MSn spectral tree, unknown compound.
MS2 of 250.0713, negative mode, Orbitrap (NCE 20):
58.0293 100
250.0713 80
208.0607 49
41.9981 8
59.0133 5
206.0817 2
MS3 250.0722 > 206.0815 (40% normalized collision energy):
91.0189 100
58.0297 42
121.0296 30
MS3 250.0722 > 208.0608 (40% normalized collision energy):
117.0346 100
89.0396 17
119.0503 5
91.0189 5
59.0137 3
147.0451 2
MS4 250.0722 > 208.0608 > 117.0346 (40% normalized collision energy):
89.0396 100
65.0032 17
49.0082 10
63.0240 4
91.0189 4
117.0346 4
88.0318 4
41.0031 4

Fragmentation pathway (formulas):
C12H12NO5- -(CO2)-> C11H12NO3-
C12H12NO5- -(C2H2O)-> C10H10NO4- -(C2H5NO3)-> C8H5O-
Ionization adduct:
[M-H]-
What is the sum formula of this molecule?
C12H13NO5
Best-matching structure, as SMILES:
CC(=O)NC(CC(=O)O)c1ccc2c(c1)OCO2
